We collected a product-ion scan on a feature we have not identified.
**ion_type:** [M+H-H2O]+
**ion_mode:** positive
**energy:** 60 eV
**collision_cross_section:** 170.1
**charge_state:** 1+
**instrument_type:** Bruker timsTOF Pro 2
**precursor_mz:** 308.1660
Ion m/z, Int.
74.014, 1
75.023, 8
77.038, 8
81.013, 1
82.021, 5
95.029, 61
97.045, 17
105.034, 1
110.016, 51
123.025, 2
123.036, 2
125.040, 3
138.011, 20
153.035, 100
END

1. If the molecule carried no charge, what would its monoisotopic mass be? 325.1689
2. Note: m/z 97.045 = C6H6F+
3. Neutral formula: C17H24FNO4
4. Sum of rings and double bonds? 6
5. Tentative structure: COc1ccc(F)cc1C(=O)NCC(C)(C)C1(O)CCOCC1
6. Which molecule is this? 5-fluoro-N-[2-(4-hydroxyoxan-4-yl)-2-methylpropyl]-2-methoxybenzamide
